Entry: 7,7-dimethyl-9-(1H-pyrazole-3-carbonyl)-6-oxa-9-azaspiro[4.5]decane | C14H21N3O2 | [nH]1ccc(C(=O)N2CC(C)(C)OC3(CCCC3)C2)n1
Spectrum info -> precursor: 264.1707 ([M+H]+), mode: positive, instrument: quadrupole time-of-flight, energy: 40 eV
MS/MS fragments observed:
{"ions": [[72.081, 4], [79.055, 6], [81.070, 8], [95.025, 100], [96.081, 4], [149.071, 3], [152.144, 16], [166.098, 5]]}
CCS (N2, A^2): 160.1
